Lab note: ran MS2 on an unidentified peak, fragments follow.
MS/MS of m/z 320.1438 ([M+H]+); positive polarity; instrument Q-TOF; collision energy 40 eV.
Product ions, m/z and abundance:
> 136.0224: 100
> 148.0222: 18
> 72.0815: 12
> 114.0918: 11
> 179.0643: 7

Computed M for [M+H]+: 320.1438 - 1.0073 = 319.1365
My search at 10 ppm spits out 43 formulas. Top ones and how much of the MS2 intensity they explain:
C13H22FN3O3S -0.2 ppm, 88%
C14H26NO3PS -1.8 ppm, 83%
C16H21N3O2S +3.4 ppm, 100%
C11H19F2N7S -8.0 ppm, 92%
C9H18FN9OS +8.2 ppm, 100%
Tied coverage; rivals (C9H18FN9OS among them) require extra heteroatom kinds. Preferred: C16H21N3O2S, +3.4 ppm, RDBE 8.
Main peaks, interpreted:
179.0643 C9H11N2S+, loss of C7H11NO2
148.0222 C8H6NS+, loss of C8H16N2O2
136.0224 C7H6NS+, loss of C9H16N2O2
114.0918 C6H12NO+, loss of C10H10N2OS
72.0815 C4H10N+, loss of C12H12N2O2S; valine immonium
Here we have N-[(1,3-benzothiazol-2-yl)methyl]-2-acetamido-N,3-dimethylbutanamide, C16H21N3O2S, whose SMILES is CC(=O)NC(C(=O)N(C)Cc1nc2ccccc2s1)C(C)C.
